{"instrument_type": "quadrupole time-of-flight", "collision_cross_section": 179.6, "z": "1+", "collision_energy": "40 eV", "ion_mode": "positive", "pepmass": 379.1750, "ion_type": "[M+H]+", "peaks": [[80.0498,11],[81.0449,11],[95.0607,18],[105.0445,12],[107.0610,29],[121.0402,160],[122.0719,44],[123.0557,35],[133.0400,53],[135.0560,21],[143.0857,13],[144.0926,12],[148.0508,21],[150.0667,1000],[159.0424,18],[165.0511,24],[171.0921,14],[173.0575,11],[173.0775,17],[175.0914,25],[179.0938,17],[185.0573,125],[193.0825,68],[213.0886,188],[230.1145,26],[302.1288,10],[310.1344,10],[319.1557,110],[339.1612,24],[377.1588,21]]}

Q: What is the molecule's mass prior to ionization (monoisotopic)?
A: 378.1667
Q: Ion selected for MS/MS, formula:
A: C19H22F3N4O+
Q: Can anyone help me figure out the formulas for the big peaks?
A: 319.1557 C19H19N4O+, 213.0886 C12H12F3+, 185.0573 C10H8F3+, 150.0667 C7H8N3O+, 121.0402 C6H5N2O+
Q: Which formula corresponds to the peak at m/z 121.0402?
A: C6H5N2O+
Q: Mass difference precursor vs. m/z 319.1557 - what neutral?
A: F3H3
Q: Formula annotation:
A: C19H21F3N4O
Q: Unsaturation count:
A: 10
Q: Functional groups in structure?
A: amide; secondary amine; benzene ring; pyrrolidine; pyrazole; trifluoromethyl
Q: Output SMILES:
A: CC1(c2ccc(C(F)(F)F)cc2)CCCN1C(=O)c1[nH]nc2c1CNCC2
